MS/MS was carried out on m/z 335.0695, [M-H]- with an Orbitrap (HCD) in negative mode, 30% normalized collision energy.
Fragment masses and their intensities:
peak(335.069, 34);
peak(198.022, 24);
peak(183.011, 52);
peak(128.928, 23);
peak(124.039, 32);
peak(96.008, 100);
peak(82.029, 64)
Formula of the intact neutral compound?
C15H16N2O5S
Deduce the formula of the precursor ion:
C15H15N2O5S-
Proposed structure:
CC(=O)c1cccc(S(=O)(=O)N2CC(N3C(=O)CCC3=O)C2)c1
